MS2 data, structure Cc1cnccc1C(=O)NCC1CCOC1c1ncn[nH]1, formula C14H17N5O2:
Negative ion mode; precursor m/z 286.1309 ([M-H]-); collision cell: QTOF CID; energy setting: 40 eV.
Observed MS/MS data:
dominant (above 30% of base peak): 108.0574. intermediate (5-30%): 135.0573 122.0724 122.0359.
CCS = 174.0
